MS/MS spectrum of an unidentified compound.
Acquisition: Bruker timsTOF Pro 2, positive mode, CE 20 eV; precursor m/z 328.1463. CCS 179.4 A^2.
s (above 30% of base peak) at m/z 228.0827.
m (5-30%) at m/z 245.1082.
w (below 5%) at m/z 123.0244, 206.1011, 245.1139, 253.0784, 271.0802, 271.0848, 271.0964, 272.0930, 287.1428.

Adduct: [M+H]+
Fragments: 245.1082 C14H14FN2O+, 228.0827 C14H11FNO+
Formula: C18H18FN3O2
Rdbe: 11
Smiles: O=C(Nc1cccc(CNC(=O)NC2CC2)c1)c1cccc(F)c1
